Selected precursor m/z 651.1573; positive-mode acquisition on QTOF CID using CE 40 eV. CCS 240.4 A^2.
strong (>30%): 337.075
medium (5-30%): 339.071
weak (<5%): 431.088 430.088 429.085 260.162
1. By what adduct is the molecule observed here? [2M+Na]+
2. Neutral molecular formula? C15H14N4O2S
